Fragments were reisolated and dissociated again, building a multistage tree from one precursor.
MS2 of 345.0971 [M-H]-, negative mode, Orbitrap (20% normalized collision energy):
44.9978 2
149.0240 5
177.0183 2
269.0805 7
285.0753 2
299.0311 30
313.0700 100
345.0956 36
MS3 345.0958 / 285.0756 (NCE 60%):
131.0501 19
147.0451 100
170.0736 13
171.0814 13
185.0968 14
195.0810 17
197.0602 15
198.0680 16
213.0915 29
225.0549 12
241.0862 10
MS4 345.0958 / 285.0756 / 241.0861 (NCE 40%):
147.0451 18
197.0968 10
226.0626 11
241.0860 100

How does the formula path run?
C18H17O7-, minus C2H4O2 gives C16H13O5-, minus CO2 gives C15H13O3-
1. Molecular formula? C18H18O7
2. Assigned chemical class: Ethers
3. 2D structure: COCc1c(O)cc(C)cc1Oc1c(C)c2c(c(O)c1O)C(=O)OC2
